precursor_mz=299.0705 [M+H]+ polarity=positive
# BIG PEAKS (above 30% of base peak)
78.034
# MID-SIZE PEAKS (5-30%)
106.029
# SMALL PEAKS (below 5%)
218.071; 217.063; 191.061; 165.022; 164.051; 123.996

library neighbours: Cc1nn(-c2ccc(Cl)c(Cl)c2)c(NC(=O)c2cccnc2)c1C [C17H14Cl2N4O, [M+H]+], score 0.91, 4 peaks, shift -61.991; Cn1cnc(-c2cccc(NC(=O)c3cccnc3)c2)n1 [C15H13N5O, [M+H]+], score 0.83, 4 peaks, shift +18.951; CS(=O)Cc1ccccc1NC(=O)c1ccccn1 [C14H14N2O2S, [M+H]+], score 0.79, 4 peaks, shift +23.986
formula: C15H11ClN4O
precursor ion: C15H12ClN4O+
fragments: 106.029 C6H4NO+, 78.034 C5H4N+
groups: amide, benzene ring, pyridine, pyrazole, aryl chloride
smiles: O=C(Nc1cccc(Cl)c1-n1cccn1)c1cccnc1
instrument: Bruker timsTOF Pro 2
collision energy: 60 eV
ccs: 165.5
